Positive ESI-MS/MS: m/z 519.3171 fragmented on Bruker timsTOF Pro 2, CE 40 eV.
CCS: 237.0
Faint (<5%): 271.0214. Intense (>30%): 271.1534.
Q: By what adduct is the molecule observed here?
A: [2M+Na]+
Q: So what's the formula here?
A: C13H20N4O
Q: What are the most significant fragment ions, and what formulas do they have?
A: 271.1534 C13H20N4NaO+
